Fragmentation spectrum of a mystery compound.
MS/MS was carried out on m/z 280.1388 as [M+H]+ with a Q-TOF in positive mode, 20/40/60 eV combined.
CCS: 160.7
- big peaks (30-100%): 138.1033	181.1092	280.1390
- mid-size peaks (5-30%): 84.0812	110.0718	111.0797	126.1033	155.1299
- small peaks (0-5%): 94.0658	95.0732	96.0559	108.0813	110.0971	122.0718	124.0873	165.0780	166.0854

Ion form [M+H]+; neutral M computed as 280.1388 - 1.0073 = 279.1315.
Elemental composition C10H16F3N5O (+3.0 ppm, RDBE 4), picked from 13 formulas within 10 ppm.
MS2 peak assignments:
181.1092 C8H13N4O+, loss of C2H4F3N
165.0780 C7H9N4O+, loss of C3H8F3N
155.1299 C7H15N4+, loss of C3H2F3NO
126.1033 C6H12N3+, loss of C4H5F3N2O
110.0718 C5H8N3+, loss of C5H9F3N2O
Each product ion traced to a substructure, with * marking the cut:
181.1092 *C(=O)NCc1nnc(C(C)C)n1C
155.1299 *NCc1nnc(C(C)C)n1C
126.1033 *c1nnc(C(C)C)n1C
It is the C10H16F3N5O compound drawn as c1(C(C)C)nnc(CNC(=O)NCC(F)(F)F)n1C.
